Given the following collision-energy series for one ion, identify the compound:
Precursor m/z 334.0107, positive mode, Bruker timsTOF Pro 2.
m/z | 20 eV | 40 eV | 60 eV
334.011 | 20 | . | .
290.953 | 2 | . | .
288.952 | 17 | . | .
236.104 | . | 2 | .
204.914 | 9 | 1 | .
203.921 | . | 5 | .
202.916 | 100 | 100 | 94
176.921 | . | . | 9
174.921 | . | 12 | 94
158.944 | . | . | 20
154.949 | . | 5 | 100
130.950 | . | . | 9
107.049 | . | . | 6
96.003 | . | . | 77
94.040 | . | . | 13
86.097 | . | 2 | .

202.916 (C6H4BrOS+) is most intense at low collision energy but is overtaken by 154.949 (C6H4Br+) at high collision energy.
The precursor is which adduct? [M+H]+. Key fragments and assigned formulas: 288.952 C10H10BrO3S+, 202.916 C6H4BrOS+, 174.921 C5H4BrS+, 154.949 C6H4Br+, 96.003 C5H4S+. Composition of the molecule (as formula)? C12H16BrNO3S. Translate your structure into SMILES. CC(CS(=O)(=O)c1ccc(Br)cc1)C(=O)N(C)C. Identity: 3-(4-bromobenzenesulfonyl)-N,N,2-trimethylpropanamide.
